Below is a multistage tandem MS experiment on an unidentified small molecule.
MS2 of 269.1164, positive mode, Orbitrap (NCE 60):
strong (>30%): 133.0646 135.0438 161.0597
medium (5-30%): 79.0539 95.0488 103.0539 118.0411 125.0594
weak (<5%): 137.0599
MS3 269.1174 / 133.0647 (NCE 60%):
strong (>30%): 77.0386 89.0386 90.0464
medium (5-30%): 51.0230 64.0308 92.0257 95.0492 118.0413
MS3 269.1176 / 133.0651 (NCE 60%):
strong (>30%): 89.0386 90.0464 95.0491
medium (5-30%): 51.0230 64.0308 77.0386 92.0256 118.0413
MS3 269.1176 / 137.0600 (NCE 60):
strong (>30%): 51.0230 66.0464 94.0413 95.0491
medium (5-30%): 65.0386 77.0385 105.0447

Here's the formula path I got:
C17H17O3+, minus C8H8O2 gives C9H9O+
C17H17O3+, minus C8H8O2 gives C9H9O+
C17H17O3+, minus C9H8O gives C8H9O2+
Question: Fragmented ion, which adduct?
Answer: [M+H]+
Question: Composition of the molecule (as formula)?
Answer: C17H16O3
Question: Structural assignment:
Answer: c1cc(OC)ccc1C(=O)C=Cc1ccc(OC)cc1
Question: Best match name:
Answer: 4,4'-Dimethoxychalcone
